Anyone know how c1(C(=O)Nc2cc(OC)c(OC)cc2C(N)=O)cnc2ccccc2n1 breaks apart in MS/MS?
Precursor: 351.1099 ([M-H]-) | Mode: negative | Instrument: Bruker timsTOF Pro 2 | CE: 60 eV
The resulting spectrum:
102.035, 9 / 119.025, 6 / 121.018, 8 / 129.046, 10 / 147.020, 11 / 148.004, 4 / 149.012, 8 / 163.015, 35 / 179.062, 6 / 191.010, 11
192.019, 12 / 222.066, 5 / 250.061, 6 / 275.058, 100 / 289.073, 6 / 317.069, 6
